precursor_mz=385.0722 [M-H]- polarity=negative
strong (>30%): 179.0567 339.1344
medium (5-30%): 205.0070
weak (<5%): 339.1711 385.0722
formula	C16H14N6O4S
precursor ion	C16H13N6O4S-
fragments	205.0070 C9H5N2O2S-; 179.0567 C7H7N4O2-
smiles	Cn1ccnc1C1(CNC(=O)c2cc3cc[nH]c(=O)c3s2)NC(=O)NC1=O
instrument	Orbitrap ID-X
collision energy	NCE 20%
